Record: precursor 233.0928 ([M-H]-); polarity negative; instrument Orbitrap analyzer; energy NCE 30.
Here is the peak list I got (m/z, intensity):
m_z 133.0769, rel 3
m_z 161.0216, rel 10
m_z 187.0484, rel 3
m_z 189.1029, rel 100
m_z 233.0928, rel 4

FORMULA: C12H14N2O3
GROUPS: carboxylic acid; lactam; aniline nitrogen; benzene ring
SMILES: CC1Nc2ccc(C(=O)O)cc2NC(=O)C1C
